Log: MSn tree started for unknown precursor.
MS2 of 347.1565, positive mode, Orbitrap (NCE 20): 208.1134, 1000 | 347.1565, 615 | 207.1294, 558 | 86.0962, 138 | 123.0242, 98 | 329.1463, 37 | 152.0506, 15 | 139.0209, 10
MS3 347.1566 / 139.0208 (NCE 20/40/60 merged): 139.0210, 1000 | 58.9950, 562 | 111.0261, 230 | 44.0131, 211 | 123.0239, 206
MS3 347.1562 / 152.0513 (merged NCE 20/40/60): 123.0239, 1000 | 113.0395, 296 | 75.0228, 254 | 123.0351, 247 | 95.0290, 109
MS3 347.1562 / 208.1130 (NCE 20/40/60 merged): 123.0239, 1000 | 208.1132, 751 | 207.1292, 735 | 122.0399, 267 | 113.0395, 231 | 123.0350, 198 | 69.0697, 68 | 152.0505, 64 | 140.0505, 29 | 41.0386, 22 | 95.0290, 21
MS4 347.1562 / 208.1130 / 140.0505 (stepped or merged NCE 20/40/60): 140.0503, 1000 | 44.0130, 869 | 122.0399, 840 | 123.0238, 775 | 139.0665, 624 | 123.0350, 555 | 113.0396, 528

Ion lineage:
C19H21F2N2O2+, minus C7H6FNO gives C12H15FNO+, minus C5H8 gives C7H7FNO+
Adduct: [M+H]+
Formula: C19H20F2N2O2
Smiles: CC(C)(CNC(=O)c1cccc(F)c1)CNC(=O)c1cccc(F)c1
Name: 3-fluoro-N-{3-[(3-fluorobenzoyl)amino]-2,2-dimethylpropyl}benzamide
